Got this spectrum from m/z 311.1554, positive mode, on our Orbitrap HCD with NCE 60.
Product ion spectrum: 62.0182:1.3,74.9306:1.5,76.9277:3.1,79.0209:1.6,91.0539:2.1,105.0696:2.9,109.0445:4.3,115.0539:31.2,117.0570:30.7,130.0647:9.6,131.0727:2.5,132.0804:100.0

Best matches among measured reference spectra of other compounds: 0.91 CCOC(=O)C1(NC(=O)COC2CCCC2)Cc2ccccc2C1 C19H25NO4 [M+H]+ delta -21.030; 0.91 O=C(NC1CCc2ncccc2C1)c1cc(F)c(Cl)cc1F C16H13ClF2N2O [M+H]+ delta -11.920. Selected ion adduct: [M+H-H2O]+. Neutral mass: 328.1587. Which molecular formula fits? C19H21FN2O2. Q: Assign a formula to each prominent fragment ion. 132.0804 C9H10N+; 130.0647 C9H8N+; 117.0570 C8H7N+; 115.0539 C9H7+; 109.0445 C7H6F+. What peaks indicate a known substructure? 109.0445 = fluorobenzyl, 91.0539 = benzyl/tropylium. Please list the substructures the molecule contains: alcohol, urea, benzene ring, aryl fluoride. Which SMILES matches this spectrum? CC(Cc1ccccc1F)NC(=O)NC1Cc2ccccc2C1O.
